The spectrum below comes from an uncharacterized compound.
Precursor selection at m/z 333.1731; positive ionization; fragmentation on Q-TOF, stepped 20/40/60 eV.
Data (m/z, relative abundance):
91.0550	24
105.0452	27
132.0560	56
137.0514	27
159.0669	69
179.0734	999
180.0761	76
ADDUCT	[M+H]+
FORMULA	C17H21FN4O2
SMILES	O=C(CCCC1CCOCC1)Nc1cccc(F)c1-c1nc[nH]n1
NAME	N-[3-fluoro-2-(1H-1,2,4-triazol-3-yl)phenyl]-4-(oxan-4-yl)butanamide
